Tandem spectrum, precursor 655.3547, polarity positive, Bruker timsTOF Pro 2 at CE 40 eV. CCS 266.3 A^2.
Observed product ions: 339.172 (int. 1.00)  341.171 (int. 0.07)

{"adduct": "[2M+Na]+", "formula": "C15H28N2O3S"}
